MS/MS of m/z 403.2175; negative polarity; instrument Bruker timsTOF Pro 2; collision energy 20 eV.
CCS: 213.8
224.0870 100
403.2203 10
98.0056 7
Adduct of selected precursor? [M-H]-. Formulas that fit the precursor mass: C13H34ClFN8OS (-0.3 ppm), C21H32N4O2S (+0.4 ppm), C17H34F2O8 (+6.4 ppm), C25H34ClFO (-8.5 ppm), C18H33F5N2S (-9.1 ppm); 77 CHNOPSFCl formulas within 10 ppm. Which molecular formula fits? C21H32N4O2S. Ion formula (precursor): C21H31N4O2S-. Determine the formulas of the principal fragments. 224.0870 C10H14N3OS-, 98.0056 C4H4NS-. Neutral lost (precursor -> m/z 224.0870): C11H17NO. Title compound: N-(decahydronaphthalen-2-yl)-4-(4-methyl-1,3-thiazole-5-amido)piperidine-1-carboxamide. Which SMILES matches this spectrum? Cc1ncsc1C(=O)NC1CCN(C(=O)NC2CCC3CCCCC3C2)CC1.
